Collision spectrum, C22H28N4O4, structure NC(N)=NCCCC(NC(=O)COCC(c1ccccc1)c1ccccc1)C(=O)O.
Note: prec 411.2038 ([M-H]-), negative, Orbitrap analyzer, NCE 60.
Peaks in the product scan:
large [over 30%]: 131.0822, 145.0978 [C6H13N2O2-]
medium [5 to 30%]: 112.0877 [C5H10N3-], 74.0243 [C2H4NO2-], 58.0406 [CH4N3-], 115.0873 [C5H11N2O-], 41.0141 [CHN2-], 167.0865 [C13H11-], 85.0766 [C4H9N2-], 143.0824 [C6H11N2O2-], 99.0924 [C5H11N2-]
